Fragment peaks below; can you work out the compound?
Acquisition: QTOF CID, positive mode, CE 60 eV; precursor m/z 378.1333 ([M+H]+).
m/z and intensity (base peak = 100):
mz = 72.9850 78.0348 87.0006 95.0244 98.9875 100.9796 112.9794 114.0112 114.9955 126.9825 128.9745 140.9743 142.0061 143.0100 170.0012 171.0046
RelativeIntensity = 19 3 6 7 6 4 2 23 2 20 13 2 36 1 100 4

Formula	C17H20ClN5O3
Smiles	CNC(=O)c1ccn(C2CCCN(C(=O)c3cnc(OC)c(Cl)c3)C2)n1
Name	1-[1-(5-chloro-6-methoxypyridine-3-carbonyl)piperidin-3-yl]-N-methyl-1H-pyrazole-3-carboxamide
